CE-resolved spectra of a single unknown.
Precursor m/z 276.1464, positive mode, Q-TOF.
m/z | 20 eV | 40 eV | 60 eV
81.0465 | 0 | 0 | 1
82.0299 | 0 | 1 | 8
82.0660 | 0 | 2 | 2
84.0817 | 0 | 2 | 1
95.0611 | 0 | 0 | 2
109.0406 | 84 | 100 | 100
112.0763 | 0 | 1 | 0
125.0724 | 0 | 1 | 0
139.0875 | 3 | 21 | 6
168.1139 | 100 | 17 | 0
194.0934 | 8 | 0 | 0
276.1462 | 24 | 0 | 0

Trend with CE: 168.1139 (C8H14N3O+) dominant early, 109.0406 (C5H5N2O+) dominant late.
ADDUCT	[M+H]+
FRAGMENTS	168.1139 C8H14N3O+; 139.0875 C7H11N2O+; 109.0406 C5H5N2O+
FORMULA	C13H17N5O2
SMILES	Cc1noc(C2CCCN(C(=O)c3cn[nH]c3C)C2)n1
